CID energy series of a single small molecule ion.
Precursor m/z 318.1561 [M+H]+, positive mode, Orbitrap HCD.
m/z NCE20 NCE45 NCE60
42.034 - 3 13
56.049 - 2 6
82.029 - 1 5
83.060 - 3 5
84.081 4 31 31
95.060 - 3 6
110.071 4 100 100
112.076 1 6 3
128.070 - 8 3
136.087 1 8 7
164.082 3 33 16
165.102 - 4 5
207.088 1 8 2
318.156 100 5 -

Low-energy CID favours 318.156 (C15H20N5O3+), whereas high-energy CID favours 110.071 (C5H8N3+).
Which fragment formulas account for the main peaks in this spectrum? 164.082 C8H10N3O+; 110.071 C5H8N3+; 84.081 C5H10N+; 42.034 C2H4N+. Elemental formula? C15H19N5O3. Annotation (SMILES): Cn1cc(N2CCC(N3C(=O)C4CCCCN4C3=O)C2=O)cn1.
